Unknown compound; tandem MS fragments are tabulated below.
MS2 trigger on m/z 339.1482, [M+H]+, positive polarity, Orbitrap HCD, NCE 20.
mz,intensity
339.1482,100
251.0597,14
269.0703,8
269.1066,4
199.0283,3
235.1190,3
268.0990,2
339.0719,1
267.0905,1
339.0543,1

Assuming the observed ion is [M+H]+, M is 339.1482 - 1.0073 = 338.1409 Da.
There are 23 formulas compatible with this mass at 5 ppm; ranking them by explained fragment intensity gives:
C15H22N4O3S -1.0 ppm, 100%
C10H23ClN8OS +1.5 ppm, 100%
C9H23N8O2PS +2.1 ppm, 100%
C16H28Cl2O3 -1.9 ppm, 92%
Result: C15H22N4O3S (-1.0 ppm, RDBE 7). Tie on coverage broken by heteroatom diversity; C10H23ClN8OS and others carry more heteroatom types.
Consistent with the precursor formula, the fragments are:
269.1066 C11H17N4O2S+, loss of C4H6O
269.0703 C10H13N4O3S+, loss of C5H10
251.0597 C10H11N4O2S+, loss of C5H12O
199.0283 C6H7N4O2S+, loss of C9H16O
Hence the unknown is CC(=O)C(C)Sc1nc2c(c(=O)[nH]c(=O)n2C)n1CCC(C)C, corresponding to C15H22N4O3S.
